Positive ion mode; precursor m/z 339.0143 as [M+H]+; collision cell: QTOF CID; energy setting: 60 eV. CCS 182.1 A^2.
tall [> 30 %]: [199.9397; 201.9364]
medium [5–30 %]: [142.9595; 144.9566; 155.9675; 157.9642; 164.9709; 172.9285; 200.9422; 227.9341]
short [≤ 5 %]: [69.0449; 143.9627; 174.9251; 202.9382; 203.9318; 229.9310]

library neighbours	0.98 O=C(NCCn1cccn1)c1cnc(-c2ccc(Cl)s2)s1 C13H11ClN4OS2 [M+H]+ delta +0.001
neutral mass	338.0063
formula	C13H11ClN4OS2
precursor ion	C13H12ClN4OS2+
fragments	227.9341 C8H3ClNOS2+; 199.9397 C7H3ClNS2+; 164.9709 C7H3NS2+
groups	amide; thiophene; imidazole; thiazole; aryl chloride
smiles	c1cc(Cl)sc1-c1ncc(C(=O)NCCn2ccnc2)s1
name	2-(5-chlorothiophen-2-yl)-N-[2-(1H-imidazol-1-yl)ethyl]-1,3-thiazole-5-carboxamide
